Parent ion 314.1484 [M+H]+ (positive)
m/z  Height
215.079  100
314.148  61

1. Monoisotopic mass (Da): 313.1402
2. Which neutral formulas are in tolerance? C12H20ClN7O (-2.1 ppm), C15H18F3N3O (+3.0 ppm), C14H20FN3O4 (-8.5 ppm); 34 CHNOPSFCl formulas within 10 ppm
3. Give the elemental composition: C15H18F3N3O
4. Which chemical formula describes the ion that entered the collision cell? C15H19F3N3O+
5. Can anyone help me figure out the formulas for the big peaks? 215.079 C10H10F3N2+
6. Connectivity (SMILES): O=C(CN1CCc2ncc(C(F)(F)F)cc2C1)NCC1CC1
7. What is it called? N-(cyclopropylmethyl)-2-[3-(trifluoromethyl)-5,6,7,8-tetrahydro-1,6-naphthyridin-6-yl]acetamide
8. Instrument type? Bruker timsTOF Pro 2
9. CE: 20 eV
10. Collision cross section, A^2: 175.8
